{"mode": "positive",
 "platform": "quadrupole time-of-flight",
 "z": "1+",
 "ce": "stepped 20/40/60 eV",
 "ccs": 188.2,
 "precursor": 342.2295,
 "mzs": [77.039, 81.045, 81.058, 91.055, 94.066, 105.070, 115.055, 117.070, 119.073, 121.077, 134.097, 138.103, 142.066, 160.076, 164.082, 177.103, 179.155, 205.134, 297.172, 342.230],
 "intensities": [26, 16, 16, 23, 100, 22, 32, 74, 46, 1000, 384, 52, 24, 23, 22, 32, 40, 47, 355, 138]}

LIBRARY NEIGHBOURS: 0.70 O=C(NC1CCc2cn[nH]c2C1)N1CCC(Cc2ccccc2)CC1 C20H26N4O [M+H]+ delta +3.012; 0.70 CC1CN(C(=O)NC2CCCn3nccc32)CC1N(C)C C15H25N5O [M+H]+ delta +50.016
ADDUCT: [M+H]+
NEUTRAL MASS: 341.2216
FORMULA: C19H27N5O
DIAGNOSTIC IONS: 77.039 = phenyl
SMILES: Cc1ccc(C(CNC(=O)NC2CCCc3cn[nH]c32)N(C)C)cc1
